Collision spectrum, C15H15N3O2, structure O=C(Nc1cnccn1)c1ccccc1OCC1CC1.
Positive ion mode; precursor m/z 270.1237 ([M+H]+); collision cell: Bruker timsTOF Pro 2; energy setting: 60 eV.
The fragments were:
strong (>30%): 91.054 93.034 96.056 121.029
medium (5-30%): 65.039 77.039 107.049 128.062
CCS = 165.6
